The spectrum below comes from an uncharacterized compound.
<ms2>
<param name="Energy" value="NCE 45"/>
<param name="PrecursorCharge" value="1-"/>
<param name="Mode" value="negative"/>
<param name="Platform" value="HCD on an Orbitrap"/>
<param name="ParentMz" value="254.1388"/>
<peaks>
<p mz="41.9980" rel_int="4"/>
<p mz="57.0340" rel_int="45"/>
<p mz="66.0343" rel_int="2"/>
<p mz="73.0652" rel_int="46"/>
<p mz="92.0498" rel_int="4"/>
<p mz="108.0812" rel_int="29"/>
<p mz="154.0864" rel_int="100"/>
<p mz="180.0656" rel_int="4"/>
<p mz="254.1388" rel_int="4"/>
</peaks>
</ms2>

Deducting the [M-H]- adduct from the precursor gives 254.1388 + 1.0073 = 255.1461 Da.
We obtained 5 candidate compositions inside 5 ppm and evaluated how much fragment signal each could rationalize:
C7H22N5O3P +0.2 ppm, 85%
C8H22ClN5O2 -0.5 ppm, 39%
C11H23F2NOS -3.0 ppm, 42%
C13H21NO4 -3.8 ppm, 100%
The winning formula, C13H21NO4, shows a -3.8 ppm deviation and RDBE 4.
Annotated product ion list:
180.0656 C9H10NO3-, loss of C4H10O
154.0864 C8H12NO2-, loss of a Boc group, as isobutene + CO2 (C5H8O2)
108.0812 C7H10N-, loss of C6H10O4
92.0498 C6H6N-, loss of C7H14O4
73.0652 C4H9O-, loss of C9H11NO3
57.0340 C3H5O-, loss of C10H15NO3
41.9980 CNO-, loss of C12H20O3; cyanate
Substructures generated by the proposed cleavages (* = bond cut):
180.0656 *C(=O)N1CC2C(C1C(=O)O)C2(C)C
154.0864 *N1CC2C(C1C(=O)O)C2(C)C
108.0812 *C1C2C(CN1*)C2(C)C
73.0652 *OC(C)(C)C
Verdict: OC(=O)C1C2C(CN1C(=O)OC(C)(C)C)C2(C)C (formula C13H21NO4).
